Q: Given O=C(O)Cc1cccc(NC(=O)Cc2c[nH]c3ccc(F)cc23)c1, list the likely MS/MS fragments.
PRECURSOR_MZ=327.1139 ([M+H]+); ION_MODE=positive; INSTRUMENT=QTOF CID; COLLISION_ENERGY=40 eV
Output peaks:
[106.0652 (I=81); 144.0816 (I=54); 146.0602 (I=39); 148.0561 (I=999); 152.0497 (I=33); 170.0609 (I=77); 222.0725 (I=45); 233.1091 (I=46); 235.0814 (I=46); 236.0885 (I=88); 237.0844 (I=108); 238.0901 (I=129); 239.0982 (I=160); 251.0974 (I=50); 253.1138 (I=227); 263.0974 (I=34); 266.0852 (I=41); 281.1095 (I=59)]
Ion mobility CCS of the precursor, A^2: 176.2
